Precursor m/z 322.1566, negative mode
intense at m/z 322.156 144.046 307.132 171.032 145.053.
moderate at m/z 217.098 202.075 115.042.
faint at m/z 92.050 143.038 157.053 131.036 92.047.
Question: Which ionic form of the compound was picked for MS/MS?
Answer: [M-H]-
Question: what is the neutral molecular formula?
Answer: C19H21N3O2
Question: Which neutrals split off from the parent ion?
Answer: CH3 (a methyl radical) to 307.132
Question: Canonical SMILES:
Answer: COc1cccc2[nH]cc(CC(=O)N(C)CCc3ccccn3)c12
Question: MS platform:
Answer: Bruker timsTOF Pro 2
Question: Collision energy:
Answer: stepped 20/40/60 eV
Question: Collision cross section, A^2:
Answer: 172.8
